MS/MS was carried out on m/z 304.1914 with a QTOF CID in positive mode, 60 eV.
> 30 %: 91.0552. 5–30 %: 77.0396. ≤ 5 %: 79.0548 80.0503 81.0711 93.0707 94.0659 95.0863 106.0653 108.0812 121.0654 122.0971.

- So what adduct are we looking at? [M+H]+
- Monoisotopic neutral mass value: 303.1834
- What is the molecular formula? C18H25NO3
- Are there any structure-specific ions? 77.0396 = phenyl
- Substructure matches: amide, benzene ring
- Name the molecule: N-{3-ethoxyspiro[3.3]heptan-1-yl}-2-(2-methylphenoxy)acetamide
- What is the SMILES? CCOC1CC(NC(=O)COc2ccccc2C)C12CCC2
